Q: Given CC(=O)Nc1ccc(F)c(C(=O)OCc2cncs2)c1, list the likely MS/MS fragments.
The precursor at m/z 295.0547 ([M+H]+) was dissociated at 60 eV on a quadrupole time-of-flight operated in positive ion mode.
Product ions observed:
strong (>30%): 98.0065
medium (5-30%): 110.0405 83.0299 70.9955
weak (<5%): 138.0355 180.0459 90.0345 139.0202 72.0032
